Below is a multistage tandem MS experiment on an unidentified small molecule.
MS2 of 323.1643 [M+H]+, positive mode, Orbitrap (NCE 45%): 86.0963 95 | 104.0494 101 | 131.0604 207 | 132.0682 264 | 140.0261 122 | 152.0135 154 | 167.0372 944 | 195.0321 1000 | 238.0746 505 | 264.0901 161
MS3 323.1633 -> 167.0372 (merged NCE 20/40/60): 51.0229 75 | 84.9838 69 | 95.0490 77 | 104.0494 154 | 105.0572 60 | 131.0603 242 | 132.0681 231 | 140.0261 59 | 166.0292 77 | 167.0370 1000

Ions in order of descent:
C16H24ClN4O+ -(C8H16N2O)-> C8H8ClN2+
{"formula": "C16H23ClN4O", "smiles": "CC(C)N1CCN(C(=O)c2cc(NC3CC3)ncc2Cl)CC1"}
